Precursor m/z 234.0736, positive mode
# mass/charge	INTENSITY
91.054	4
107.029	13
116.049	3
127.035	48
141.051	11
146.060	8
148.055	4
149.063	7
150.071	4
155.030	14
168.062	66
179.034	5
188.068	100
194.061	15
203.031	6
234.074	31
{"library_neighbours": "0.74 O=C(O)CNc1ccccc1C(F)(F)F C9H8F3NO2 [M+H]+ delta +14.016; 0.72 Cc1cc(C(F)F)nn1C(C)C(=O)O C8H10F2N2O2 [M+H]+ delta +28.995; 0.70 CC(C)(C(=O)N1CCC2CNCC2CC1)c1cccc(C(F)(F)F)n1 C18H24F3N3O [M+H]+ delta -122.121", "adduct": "[M+H]+", "neutral_mass": "233.0664", "formula": "C10H10F3NO2", "fragments": "188.068 C9H9F3N+; 168.062 C9H8F2N+; 127.035 C7H5F2+", "smiles": "CNC(C(=O)O)c1ccccc1C(F)(F)F", "instrument": "Orbitrap ID-X", "collision_energy": "NCE 20/30/60 merged"}
